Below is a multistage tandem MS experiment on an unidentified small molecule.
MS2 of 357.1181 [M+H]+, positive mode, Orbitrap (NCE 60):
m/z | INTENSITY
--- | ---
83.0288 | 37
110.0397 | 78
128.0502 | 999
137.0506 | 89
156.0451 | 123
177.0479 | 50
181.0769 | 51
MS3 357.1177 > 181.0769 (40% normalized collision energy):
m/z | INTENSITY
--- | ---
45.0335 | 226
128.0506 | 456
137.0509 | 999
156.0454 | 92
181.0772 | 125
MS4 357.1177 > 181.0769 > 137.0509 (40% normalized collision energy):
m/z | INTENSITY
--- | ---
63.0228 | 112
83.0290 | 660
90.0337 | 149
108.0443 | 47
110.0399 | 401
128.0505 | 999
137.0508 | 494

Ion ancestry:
C18H18FN4OS+ -(C9H8N2S)-> C9H10FN2O+ -(C2H4O)-> C7H6FN2+
Formula: C18H17FN4OS
Smiles: N1(C(=O)c2ncc(F)cc2C)CCN(c2nsc3ccccc23)CC1
